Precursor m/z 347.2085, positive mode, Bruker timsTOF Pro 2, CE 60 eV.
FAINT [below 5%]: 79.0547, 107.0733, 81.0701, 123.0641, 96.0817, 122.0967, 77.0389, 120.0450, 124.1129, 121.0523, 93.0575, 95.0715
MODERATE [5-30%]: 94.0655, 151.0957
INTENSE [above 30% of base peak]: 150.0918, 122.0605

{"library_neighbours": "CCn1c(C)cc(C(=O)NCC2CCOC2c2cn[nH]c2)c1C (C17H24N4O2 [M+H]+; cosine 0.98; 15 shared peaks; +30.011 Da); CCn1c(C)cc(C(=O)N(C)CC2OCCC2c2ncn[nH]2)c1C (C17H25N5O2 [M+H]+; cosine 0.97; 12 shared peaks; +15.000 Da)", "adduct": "[M+H]+", "candidate_formulas": "C18H26N4O3 (+2.1 ppm), C16H31N2O4P (-2.7 ppm), C18H26F4N2 (-5.7 ppm), C14H22N10O (+9.9 ppm); 28 CHNOPSFCl formulas within 10 ppm", "formula": "C18H26N4O3", "fragments": "150.0918 C9H12NO+, 122.0605 C7H8NO+, 107.0733 C7H9N+, 94.0655 C6H8N+, 79.0547 C6H7+", "smiles": "CCn1c(C)cc(C(=O)NCC2CC(c3nc(C)no3)CC2O)c1C"}
